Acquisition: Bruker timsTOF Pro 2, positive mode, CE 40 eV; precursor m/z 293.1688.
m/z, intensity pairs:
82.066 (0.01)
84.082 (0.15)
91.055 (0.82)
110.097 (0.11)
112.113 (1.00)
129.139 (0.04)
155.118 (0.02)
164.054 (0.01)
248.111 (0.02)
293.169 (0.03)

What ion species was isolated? [M+H]+. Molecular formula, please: C16H24N2OS. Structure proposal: C1CC(NC(=O)CSCc2ccccc2)CCN1CC.
